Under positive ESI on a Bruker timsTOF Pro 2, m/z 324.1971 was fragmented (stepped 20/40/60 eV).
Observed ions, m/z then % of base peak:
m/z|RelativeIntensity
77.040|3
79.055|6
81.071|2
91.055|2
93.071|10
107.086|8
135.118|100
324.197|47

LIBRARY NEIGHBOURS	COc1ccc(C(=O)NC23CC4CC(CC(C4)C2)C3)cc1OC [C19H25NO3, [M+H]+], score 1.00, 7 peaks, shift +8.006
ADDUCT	[M+H]+
NEUTRAL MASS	323.1885
CANDIDATE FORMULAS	C16H28F3NS (+1.1 ppm), C14H25N7S (+1.9 ppm), C12H27FN5O2P (+3.7 ppm), C21H25NO2 (+4.0 ppm), C13H29N3O4S (+6.0 ppm); 20 CHNOPSFCl formulas within 10 ppm
FORMULA	C21H25NO2
FRAGMENTS	135.118 C10H15+; 107.086 C8H11+; 93.071 C7H9+; 79.055 C6H7+; 77.040 C6H5+
GROUPS	amide, benzene ring, furan
SMILES	O=C(CCc1cc2ccccc2o1)NC12CC3CC(CC(C3)C1)C2
